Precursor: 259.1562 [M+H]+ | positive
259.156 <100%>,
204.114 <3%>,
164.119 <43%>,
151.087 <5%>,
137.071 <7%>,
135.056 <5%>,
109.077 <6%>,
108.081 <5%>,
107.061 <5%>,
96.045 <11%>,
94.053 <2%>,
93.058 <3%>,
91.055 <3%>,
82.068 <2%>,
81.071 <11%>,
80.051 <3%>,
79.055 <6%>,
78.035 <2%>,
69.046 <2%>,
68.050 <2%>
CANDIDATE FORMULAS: C11H19FN4O2 (-1.1 ppm), C14H18N4O (+3.3 ppm), C14H26S2 (+5.2 ppm), C8H20F2N4O3 (-5.5 ppm); 11 CHNOPSFCl formulas within 10 ppm
FORMULA: C14H18N4O
FRAGMENTS: 164.119 C9H14N3+; 137.071 C7H9N2O+; 109.077 C6H9N2+; 96.045 C5H6NO+; 81.071 C6H9+
SMILES: CN(C(=O)N1CCC(CC#N)CC1)c1cccnc1
INSTRUMENT: Bruker timsTOF Pro 2
COLLISION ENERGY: stepped 20/40/60 eV
CCS: 155.6
